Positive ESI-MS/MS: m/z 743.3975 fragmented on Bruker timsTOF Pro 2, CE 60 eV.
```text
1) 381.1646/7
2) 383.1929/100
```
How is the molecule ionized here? [2M+Na]+
Which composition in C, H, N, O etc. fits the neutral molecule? C20H28N2O4
